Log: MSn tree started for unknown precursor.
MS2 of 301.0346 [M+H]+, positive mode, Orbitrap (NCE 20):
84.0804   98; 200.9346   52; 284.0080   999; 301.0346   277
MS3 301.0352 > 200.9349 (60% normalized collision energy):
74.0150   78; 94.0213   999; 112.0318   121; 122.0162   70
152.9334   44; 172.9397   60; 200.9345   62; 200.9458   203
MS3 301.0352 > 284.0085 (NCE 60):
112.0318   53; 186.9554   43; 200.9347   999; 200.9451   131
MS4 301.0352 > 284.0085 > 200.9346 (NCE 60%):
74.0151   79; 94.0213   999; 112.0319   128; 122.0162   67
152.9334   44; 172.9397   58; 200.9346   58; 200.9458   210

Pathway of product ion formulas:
C12H15BrFN2O+ -(C5H12N2)-> C7H3BrFO+
C12H15BrFN2O+ -(H3N)-> C12H12BrFNO+ -(C5H9N)-> C7H3BrFO+
Assigned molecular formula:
C12H14BrFN2O
Translate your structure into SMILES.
NCC1CCCN1C(=O)c1ccc(Br)cc1F
